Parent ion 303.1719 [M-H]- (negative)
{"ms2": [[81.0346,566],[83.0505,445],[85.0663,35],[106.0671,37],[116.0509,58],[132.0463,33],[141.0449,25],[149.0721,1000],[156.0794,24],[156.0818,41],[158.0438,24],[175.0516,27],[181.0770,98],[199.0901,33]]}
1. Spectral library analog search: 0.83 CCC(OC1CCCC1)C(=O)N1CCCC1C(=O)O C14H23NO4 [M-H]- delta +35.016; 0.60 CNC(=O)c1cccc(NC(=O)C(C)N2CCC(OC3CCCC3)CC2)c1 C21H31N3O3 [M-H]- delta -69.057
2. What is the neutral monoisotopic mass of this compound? 304.1787
3. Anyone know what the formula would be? C17H24N2O3
4. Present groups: amide, benzene ring
5. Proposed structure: c1(NC(=O)C(CC)OC2CCCC2)cc(C(N)=O)ccc1C
6. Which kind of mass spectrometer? Bruker timsTOF Pro 2
7. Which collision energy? 60 eV
8. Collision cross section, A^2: 180.2
